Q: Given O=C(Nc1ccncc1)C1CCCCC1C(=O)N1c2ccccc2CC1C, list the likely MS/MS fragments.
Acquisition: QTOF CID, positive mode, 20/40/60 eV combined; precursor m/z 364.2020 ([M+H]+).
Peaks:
> 30 %: 270.150 [C17H20NO2+]
5–30 %: 364.202 [C22H26N3O2+]	242.154 [C16H20NO+]	231.113 [C13H15N2O2+]	160.076 [C10H10NO+]	142.066 [C10H8N+]	132.081 [C9H10N+]	121.040 [C6H5N2O+]	118.065 [C8H8N+]	95.060 [C5H7N2+]	81.070 [C6H9+]
≤ 5 %: 134.097 [C9H12N+]
